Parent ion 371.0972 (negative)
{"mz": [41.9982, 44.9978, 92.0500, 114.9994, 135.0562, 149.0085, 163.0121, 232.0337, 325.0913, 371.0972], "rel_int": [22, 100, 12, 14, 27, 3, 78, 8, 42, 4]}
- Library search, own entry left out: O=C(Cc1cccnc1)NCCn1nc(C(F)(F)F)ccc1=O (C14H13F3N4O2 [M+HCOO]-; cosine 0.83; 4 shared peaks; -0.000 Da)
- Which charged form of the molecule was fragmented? [M+HCOO]-
- Which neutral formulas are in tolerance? C14H13F3N4O2 (-0.2 ppm), C9H19N4O7P (-0.4 ppm), C16H19FO4S (+0.6 ppm), C17H15FN4S (-3.5 ppm), C10H15N8O3P (-4.5 ppm); 34 CHNOPSFCl formulas within 5 ppm
- Which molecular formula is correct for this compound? C14H13F3N4O2
- Which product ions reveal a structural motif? 41.9982 = cyanate
- Top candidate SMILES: C(=O)(NCCn1nc(C(F)(F)F)ccc1=O)Nc1ccccc1
- MS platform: Orbitrap ID-X
- CE: merged NCE 15/20/60
